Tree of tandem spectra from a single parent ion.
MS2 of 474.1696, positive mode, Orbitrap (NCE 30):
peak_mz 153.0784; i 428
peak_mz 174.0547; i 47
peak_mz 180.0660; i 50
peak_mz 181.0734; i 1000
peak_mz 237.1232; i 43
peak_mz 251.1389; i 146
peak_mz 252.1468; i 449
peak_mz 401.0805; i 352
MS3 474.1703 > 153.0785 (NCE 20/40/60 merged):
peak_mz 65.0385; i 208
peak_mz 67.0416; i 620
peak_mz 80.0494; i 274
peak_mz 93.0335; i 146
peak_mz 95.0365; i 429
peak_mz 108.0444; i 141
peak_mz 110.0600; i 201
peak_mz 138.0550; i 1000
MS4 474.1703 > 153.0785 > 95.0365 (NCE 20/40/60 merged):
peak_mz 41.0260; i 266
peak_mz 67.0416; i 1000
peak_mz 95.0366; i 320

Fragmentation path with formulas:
C23H28N3O6S+ -(C15H17N2O4S)-> C8H11NO2+ -(C3H6O)-> C5H5NO+
Ion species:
[M+H]+
What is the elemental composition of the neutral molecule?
C23H27N3O6S
Resolved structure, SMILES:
CCN(CC)C(=O)c1cc(NS(=O)(=O)c2ccc3[nH]c(=O)cc(C)c3c2)c(OC)c(OC)c1
